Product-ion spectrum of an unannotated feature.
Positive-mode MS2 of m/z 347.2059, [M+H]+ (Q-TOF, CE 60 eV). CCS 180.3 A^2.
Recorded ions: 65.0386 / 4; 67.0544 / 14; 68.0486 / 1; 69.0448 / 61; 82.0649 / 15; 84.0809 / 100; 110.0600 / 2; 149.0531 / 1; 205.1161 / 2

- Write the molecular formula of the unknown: C16H25F3N4O
- Suggested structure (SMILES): CC(C)(C)CC(NC(=O)N1CCC(n2ccnc2)CC1)C(F)(F)F
